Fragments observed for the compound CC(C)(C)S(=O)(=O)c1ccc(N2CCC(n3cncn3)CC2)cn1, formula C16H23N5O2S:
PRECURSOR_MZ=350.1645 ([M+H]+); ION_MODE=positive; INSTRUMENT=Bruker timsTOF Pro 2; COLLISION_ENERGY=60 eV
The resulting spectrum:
{"peaks": [[207.059, 84], [206.051, 58], [192.035, 26], [179.064, 29], [179.028, 37], [159.092, 100], [158.085, 48], [157.076, 22], [153.012, 76], [144.069, 56], [143.061, 19], [133.080, 24], [132.081, 39], [131.061, 52], [118.065, 39], [117.058, 46], [115.054, 20], [107.061, 40], [105.046, 63], [78.034, 20]]}
